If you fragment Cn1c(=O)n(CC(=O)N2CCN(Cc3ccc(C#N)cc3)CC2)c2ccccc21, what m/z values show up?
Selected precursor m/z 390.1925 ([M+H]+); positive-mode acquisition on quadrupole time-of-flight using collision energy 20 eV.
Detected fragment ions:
```
390.193|100
161.072|57
189.067|56
202.135|4
```
CCS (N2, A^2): 195.2
